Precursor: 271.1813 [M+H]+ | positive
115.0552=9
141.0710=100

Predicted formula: C17H22N2O
Main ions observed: 141.0710 C11H9+
In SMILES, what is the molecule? CC(C)C(N)C(=O)N(C)Cc1cccc2ccccc12
Which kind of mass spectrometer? Bruker timsTOF Pro 2
CE: 40 eV
CCS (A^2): 165.9
